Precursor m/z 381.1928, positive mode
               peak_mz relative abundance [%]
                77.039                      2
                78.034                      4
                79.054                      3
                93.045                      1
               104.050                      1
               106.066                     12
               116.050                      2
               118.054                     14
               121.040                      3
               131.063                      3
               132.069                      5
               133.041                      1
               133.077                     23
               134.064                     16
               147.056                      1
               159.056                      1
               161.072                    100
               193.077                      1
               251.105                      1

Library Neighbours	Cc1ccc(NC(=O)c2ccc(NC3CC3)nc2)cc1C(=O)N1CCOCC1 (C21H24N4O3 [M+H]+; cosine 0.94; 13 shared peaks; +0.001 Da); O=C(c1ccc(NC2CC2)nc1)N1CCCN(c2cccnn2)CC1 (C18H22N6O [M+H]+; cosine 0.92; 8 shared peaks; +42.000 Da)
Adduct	[M+H]+
Neutral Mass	380.1848
Formula	C21H24N4O3
Fragments	161.072 C9H9N2O+; 133.077 C8H9N2+; 132.069 C8H8N2+; 118.054 C7H6N2+; 106.066 C7H8N+
Groups	amide; benzene ring; pyridine; morpholine
Smiles	Cc1ccc(C(=O)N2CCOCC2)cc1NC(=O)c1ccc(NC2CC2)nc1
Instrument	Bruker timsTOF Pro 2
Collision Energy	60 eV
Ccs	193.4
